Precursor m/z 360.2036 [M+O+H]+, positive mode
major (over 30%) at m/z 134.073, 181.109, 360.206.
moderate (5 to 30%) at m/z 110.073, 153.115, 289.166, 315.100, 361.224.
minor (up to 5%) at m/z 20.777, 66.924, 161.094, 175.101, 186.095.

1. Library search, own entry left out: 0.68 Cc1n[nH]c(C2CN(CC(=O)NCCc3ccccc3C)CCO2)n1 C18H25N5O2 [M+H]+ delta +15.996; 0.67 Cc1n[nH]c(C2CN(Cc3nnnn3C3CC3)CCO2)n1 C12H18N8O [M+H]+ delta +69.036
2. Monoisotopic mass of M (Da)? 343.2008
3. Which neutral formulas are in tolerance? C18H25N5O2 (+1.7 ppm), C13H26ClN9 (+4.2 ppm), C12H27F2N5O4 (-5.0 ppm), C16H24F3N5 (+8.8 ppm); 28 CHNOPSFCl formulas within 10 ppm
4. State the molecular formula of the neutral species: C18H25N5O2
5. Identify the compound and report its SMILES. CCN(Cc1ccccc1)C(=O)CN1CCOC(c2nc(C)n[nH]2)C1
6. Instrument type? Bruker timsTOF Pro 2
7. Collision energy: 20/40/60 eV combined
8. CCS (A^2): 189.4
